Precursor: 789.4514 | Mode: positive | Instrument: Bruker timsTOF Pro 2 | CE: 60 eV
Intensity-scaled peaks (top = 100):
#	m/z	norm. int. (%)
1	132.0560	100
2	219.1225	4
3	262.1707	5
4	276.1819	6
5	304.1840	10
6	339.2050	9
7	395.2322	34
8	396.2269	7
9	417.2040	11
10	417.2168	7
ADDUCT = [2M+H]+
FORMULA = C20H26N8O
SMILES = Cc1nc(C(=O)N(C)C)nc(N2CCC(NCc3cnn4ncccc34)C2)c1C
